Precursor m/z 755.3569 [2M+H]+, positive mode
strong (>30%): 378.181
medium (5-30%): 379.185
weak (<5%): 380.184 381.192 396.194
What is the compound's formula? C22H23N3O3
What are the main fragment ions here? 378.181 C22H24N3O3+
MS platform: Bruker timsTOF Pro 2
Which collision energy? 20 eV
CCS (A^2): 283.2
